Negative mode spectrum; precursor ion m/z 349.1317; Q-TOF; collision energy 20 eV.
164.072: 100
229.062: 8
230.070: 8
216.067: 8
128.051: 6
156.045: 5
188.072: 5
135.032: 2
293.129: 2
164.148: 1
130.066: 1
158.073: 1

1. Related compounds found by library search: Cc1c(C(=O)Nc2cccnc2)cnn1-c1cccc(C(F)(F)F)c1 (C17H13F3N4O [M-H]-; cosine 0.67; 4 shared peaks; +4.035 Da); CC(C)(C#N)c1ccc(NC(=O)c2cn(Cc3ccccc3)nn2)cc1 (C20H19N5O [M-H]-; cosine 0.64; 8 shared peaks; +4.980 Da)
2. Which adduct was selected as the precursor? [M-H]-
3. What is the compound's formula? C19H18N4O3
4. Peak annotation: 164.072 C9H10NO2-
5. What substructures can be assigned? ester, amide, benzene ring
6. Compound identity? ethyl 4-(1-benzyl-1H-1,2,3-triazole-4-amido)benzoate
7. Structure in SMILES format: CCOC(=O)c1ccc(NC(=O)c2cn(Cc3ccccc3)nn2)cc1
